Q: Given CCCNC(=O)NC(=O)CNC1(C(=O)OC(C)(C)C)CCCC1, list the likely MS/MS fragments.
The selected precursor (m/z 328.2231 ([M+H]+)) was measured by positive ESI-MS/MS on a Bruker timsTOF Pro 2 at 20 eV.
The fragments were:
MZ: 141.1029, I: 3 / MZ: 142.0870, I: 8 / MZ: 143.0838, I: 4 / MZ: 167.0826, I: 14 / MZ: 187.1082, I: 4 / MZ: 213.0877, I: 100 / MZ: 272.1610, I: 23
